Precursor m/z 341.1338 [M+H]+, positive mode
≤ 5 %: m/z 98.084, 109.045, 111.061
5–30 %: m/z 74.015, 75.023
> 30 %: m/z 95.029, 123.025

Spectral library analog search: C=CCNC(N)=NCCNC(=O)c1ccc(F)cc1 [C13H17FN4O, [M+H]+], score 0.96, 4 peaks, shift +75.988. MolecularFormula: C16H21FN2O3S. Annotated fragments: 123.025 C7H4FO+; 95.029 C6H4F+; 75.023 C6H3+. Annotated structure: C(=O)(c1ccccc1F)N1CCCN(S(=O)(=O)C2(C)CC2)CC1. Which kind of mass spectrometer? Bruker timsTOF Pro 2. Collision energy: 60 eV. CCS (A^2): 169.5.
